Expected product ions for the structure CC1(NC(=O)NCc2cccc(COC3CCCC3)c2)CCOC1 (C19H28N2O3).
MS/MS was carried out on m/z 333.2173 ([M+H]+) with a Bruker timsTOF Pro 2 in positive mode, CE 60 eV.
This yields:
77.0387=32.5% C6H5+
79.0544=26.8% C6H7+
83.0493=8.6% C5H7O+
85.0650=5.2% C5H9O+
91.0543=9.8% C7H7+
93.0708=3.9% C7H9+
103.0545=24.8% C8H7+
105.0703=100.0% C8H9+
118.0656=2.1% C8H8N+
119.0731=4.3% C8H9N+
120.0807=17.3% C8H10N+
121.0648=3.3% C8H9O+
146.0608=6.9% C9H8NO+
